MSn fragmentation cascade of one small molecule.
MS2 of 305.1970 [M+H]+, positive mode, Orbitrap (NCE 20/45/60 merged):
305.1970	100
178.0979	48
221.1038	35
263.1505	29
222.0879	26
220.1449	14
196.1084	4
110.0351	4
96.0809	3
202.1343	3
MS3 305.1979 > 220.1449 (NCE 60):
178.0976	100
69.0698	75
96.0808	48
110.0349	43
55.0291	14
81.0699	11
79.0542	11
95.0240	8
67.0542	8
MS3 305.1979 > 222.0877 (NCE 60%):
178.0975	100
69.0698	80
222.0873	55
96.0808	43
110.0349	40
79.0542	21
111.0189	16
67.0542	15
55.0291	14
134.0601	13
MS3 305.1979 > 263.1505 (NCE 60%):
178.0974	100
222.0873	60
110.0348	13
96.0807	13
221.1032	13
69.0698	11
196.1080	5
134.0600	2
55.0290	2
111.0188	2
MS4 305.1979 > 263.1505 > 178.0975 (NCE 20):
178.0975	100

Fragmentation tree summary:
C16H25N4O2+ -(C3H6)-> C13H19N4O2+
Formula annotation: C16H24N4O2. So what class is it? Organoheterocyclic compounds > Imidazopyrimidines > Purines and purine derivatives. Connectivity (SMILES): CCCn1c(=O)c2[nH]c(C3CCCC3)nc2n(CCC)c1=O.
